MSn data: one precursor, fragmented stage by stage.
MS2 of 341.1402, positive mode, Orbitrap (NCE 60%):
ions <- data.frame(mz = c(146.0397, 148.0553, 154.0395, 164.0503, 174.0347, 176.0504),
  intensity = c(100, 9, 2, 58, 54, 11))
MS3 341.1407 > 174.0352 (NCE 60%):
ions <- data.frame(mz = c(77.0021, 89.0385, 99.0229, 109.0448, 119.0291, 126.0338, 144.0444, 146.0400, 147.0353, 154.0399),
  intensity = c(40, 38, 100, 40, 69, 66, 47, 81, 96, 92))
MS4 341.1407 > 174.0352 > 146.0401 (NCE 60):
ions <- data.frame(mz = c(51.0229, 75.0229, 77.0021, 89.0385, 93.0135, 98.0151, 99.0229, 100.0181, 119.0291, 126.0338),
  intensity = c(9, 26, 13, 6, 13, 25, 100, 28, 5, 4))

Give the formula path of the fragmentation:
C18H18FN4O2+ -(C8H13N3O)-> C10H5FNO+ -(CO)-> C9H5FN+
Q: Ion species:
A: [M+H]+
Q: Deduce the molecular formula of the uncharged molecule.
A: C18H17FN4O2
Q: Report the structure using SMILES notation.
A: Cc1nc(C2CCCCN2C(=O)c2cnc3ccc(F)cc3c2)no1
